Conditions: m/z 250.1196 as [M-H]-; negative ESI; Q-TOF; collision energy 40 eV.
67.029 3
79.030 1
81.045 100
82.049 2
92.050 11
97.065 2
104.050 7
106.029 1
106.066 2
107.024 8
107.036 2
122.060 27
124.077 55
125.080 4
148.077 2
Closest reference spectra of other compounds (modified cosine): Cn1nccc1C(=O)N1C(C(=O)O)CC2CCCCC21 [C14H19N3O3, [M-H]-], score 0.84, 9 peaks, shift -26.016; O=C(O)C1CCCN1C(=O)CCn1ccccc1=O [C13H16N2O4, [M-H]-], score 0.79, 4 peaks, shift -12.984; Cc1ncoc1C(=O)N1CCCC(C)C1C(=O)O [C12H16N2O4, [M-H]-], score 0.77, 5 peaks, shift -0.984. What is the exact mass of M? 251.1270. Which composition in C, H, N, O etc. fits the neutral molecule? C12H17N3O3. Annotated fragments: 124.077 C7H10NO-; 122.060 C7H8NO-; 81.045 C4H5N2-. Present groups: carboxylic acid, amide, piperidine, imidazole. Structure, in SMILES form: C1(C)CCCN(C(=O)c2cncn2C)C1C(=O)O.
